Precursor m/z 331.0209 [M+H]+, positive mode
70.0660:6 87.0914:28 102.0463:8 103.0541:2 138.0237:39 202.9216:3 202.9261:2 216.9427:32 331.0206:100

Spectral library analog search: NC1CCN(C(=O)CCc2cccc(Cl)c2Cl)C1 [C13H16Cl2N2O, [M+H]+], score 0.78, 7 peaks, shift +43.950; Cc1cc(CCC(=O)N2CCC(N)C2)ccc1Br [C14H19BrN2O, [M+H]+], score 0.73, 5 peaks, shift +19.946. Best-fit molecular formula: C13H16BrClN2O. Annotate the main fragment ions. 216.9427 C8H7BrCl+, 138.0237 C8H7Cl+, 102.0463 C8H6+, 87.0914 C4H11N2+, 70.0660 C4H8N+. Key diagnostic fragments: 70.0660 = pyrrolinium (proline/pyrrolidine immonium). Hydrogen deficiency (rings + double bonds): 6. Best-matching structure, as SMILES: NC1CCN(C(=O)CCc2cc(Cl)ccc2Br)C1. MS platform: Bruker timsTOF Pro 2. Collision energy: 20/40/60 eV combined. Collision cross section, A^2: 160.5.
